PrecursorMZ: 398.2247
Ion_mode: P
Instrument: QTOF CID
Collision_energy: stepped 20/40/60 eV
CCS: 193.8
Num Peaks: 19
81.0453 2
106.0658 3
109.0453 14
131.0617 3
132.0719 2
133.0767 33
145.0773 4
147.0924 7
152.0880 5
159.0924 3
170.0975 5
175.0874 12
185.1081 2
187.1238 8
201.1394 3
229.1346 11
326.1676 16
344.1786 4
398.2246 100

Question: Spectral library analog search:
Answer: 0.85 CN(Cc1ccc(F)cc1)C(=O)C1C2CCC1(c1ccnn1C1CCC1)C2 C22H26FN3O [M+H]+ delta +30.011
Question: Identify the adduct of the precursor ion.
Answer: [M+H]+
Question: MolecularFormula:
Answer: C23H28FN3O2
Question: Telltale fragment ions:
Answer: 109.0453 = fluorobenzyl
Question: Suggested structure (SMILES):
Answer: O=C(C1C2CCC1(c1ccnn1C1CCC1)C2)N(CCO)Cc1cccc(F)c1
